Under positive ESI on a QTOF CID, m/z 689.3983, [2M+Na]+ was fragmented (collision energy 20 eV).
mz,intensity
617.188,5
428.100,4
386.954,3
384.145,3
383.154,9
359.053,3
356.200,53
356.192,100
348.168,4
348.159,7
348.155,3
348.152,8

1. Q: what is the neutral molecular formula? C18H27N3O3
2. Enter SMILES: COC(=O)N1CCCN(C(=O)C(Cc2ccccc2)N(C)C)CC1
